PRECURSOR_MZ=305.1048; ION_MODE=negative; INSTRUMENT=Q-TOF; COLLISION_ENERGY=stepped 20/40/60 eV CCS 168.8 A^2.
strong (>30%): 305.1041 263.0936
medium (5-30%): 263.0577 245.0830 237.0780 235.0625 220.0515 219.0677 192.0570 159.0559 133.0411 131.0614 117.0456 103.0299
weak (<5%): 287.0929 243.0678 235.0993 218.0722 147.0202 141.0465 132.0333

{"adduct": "[M-H]-", "formula": "C17H14N4O2", "smiles": "C(#N)c1ccc(C(=O)N2c3ccccc3NC(=O)CC2C)nc1", "name": "6-(2-methyl-4-oxo-2,3,4,5-tetrahydro-1H-1,5-benzodiazepine-1-carbonyl)pyridine-3-carbonitrile"}
